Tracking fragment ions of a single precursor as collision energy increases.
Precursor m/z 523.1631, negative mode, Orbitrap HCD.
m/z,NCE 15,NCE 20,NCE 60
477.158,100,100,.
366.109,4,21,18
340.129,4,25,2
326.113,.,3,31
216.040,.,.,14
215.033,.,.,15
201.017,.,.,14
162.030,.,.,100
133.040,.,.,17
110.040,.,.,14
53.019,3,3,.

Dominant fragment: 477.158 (C25H22FN4O5-) at low energy, 162.030 (C7H4N3O2-) at high energy.
Question: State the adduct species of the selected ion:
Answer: [M+HCOO]-
Question: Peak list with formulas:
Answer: 477.158 C25H22FN4O5-; 366.109 C19H16N3O5-; 340.129 C18H18N3O4-; 326.113 C17H16N3O4-; 216.040 C10H6N3O3-; 162.030 C7H4N3O2-; 110.040 C6H5FN-
Question: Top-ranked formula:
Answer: C25H23FN4O5
Question: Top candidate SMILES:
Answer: COc1ccc(CCn2c(=O)c3ncccc3n(CC(=O)Nc3ccc(F)cc3)c2=O)cc1OC
